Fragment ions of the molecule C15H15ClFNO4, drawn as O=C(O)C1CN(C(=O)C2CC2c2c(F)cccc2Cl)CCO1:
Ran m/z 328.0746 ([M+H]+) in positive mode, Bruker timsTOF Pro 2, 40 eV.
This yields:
[86.061,8]
[133.045,51]
[134.053,100]
[143.007,40]
[149.017,6]
[162.048,40]
[169.022,40]
[197.017,37]
Collision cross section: 167.9
